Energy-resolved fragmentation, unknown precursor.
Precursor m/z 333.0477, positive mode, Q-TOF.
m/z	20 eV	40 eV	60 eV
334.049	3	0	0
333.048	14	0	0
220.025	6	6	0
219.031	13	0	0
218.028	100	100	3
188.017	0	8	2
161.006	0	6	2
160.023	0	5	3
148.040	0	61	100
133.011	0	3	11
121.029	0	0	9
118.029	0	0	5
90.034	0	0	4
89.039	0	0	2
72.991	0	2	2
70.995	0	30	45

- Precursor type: [M+H]+
- Can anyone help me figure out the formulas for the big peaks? 218.028 C11H8NO2S+
- What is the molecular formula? C14H12N4O2S2
- Top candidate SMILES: Cn1cnnc1SCc1csc(-c2ccc3c(c2)OCO3)n1
- Assigned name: 3-({[2-(1,3-dioxaindan-5-yl)-1,3-thiazol-4-yl]methyl}sulfanyl)-4-methyl-4H-1,2,4-triazole
